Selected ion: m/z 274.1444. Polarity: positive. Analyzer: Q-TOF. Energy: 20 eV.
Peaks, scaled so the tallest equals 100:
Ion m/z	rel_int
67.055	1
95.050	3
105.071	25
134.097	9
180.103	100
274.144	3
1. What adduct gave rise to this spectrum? [M+H]+
2. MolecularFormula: C16H19NO3
3. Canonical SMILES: c1(CCN(CC(=O)O)C(=O)C2CC=CC2)ccccc1
